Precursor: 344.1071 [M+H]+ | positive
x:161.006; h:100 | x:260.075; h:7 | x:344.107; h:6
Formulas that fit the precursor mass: C17H17N3O3S (+2.2 ppm), C12H24Cl2N3O2P (+4.4 ppm), C10H17F3N5O3P (-6.7 ppm); 78 CHNOPSFCl formulas within 10 ppm. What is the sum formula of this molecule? C17H17N3O3S. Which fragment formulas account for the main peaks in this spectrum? 260.075 C14H14NO2S+, 161.006 C9H5OS+. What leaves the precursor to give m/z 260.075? C3H4N2O. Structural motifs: amide, methoxy, benzene ring, pyrrolidine, thiophene. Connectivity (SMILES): s1cc(C(=O)N2CC(OC)CC2c2nnc(C)o2)c2ccccc12. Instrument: Bruker timsTOF Pro 2. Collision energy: 20 eV. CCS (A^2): 253.3.
